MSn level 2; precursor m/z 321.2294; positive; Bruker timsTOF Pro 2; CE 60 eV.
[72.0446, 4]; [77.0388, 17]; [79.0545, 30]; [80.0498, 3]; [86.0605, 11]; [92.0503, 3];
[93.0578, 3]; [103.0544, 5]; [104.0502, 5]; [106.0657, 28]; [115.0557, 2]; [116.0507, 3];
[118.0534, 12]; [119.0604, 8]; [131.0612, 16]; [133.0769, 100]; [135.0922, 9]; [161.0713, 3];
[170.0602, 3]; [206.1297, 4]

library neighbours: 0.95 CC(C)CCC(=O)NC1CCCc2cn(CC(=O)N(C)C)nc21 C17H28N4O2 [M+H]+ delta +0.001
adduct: [M+H]+
formula: C17H28N4O2
fragments: 133.0769 C8H9N2+; 131.0612 C8H7N2+; 118.0534 C7H6N2+; 106.0657 C7H8N+; 79.0545 C6H7+
rdbe: 6
groups: amide, pyrazole
name: N-{2-[(dimethylcarbamoyl)methyl]-4,5,6,7-tetrahydro-2H-indazol-7-yl}-2-ethylbutanamide
smiles: CCC(CC)C(=O)NC1CCCc2cn(CC(=O)N(C)C)nc21
